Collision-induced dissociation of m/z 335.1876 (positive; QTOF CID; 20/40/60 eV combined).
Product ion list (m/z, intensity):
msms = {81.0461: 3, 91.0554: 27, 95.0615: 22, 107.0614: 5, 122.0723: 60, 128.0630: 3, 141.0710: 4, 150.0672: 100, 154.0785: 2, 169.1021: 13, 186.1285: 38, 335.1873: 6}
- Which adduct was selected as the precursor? [M+H]+
- Exact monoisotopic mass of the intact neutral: 334.1794
- formula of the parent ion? C20H23N4O+
- Give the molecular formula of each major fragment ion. 186.1285 C13H16N+, 169.1021 C13H13+, 150.0672 C7H8N3O+, 141.0710 C11H9+, 122.0723 C6H8N3+, 107.0614 C6H7N2+, 95.0615 C5H7N2+, 91.0554 C7H7+
- Which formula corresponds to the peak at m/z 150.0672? C7H8N3O+
- Going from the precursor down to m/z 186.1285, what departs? C7H7N3O
- Formula: C20H22N4O
- In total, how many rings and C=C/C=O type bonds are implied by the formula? 12
- What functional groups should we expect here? urea, benzene ring, pyrrolidine, pyrimidine
- Report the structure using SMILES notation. Cc1nccc(CNC(=O)N2C3C=C(c4ccccc4)CC2CC3)n1
- What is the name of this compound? N-[(2-methylpyrimidin-4-yl)methyl]-3-phenyl-8-azabicyclo[3.2.1]oct-2-ene-8-carboxamide
